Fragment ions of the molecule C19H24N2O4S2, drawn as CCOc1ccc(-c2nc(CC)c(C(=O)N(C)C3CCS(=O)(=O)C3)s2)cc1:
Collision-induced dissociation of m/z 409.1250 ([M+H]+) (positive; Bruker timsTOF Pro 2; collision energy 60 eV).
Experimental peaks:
strong (>30%): 85.0109 120.0449 137.0062 148.0764 165.0375 204.0483 [C11H10NOS+] 206.0641 [C11H12NOS+] 232.0435 [C12H10NO2S+] 260.0741 [C14H14NO2S+]
medium (5-30%): 149.0062 191.0402 [C10H9NOS+] 232.0800 [C13H14NOS+] 234.0903 248.0746 [C13H14NO2S+] 263.0846 [C13H15N2O2S+] 289.1002 [C15H17N2O2S+]
